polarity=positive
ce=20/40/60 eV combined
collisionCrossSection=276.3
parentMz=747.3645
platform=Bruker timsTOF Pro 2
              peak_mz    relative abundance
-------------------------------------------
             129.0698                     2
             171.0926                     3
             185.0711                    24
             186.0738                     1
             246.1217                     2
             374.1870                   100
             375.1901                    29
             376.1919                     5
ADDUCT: [2M+H]+
NEUTRAL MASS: 373.1790
FORMULA: C23H23N3O2
NAME: 4'-[4-(1-methyl-1H-pyrazol-4-yl)benzoyl]-2,3-dihydrospiro[indene-1,2'-morpholine]
SMILES: O1CCN(C(=O)c2ccc(-c3cnn(C)c3)cc2)CC12CCc1ccccc12
